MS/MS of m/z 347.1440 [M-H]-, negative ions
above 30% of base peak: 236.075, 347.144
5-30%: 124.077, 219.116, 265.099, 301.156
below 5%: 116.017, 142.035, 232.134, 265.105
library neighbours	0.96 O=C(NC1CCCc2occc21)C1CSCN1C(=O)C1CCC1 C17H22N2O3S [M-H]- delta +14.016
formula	C18H24N2O3S
smiles	COc1ccccc1C(C)NC(=O)C1CSCN1C(=O)C1CCC1
instrument	Bruker timsTOF Pro 2
collision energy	20 eV
ccs	182.5
